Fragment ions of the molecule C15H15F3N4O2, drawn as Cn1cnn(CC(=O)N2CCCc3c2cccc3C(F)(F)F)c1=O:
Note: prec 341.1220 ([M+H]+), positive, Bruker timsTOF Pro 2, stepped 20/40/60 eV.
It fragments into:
112.051:100, 140.046:20, 174.053:2, 202.085:3, 214.085:7, 341.123:31
Collision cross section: 171.5
